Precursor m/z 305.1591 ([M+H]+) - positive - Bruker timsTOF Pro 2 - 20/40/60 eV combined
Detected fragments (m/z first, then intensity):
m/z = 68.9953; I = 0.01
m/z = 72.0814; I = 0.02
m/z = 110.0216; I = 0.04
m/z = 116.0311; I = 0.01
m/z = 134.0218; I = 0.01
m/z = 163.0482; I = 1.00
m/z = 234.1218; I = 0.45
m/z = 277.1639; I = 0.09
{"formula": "C13H19F3N4O", "smiles": "CCC1C(=O)NCCCN1Cc1cc(C(F)(F)F)nn1C"}
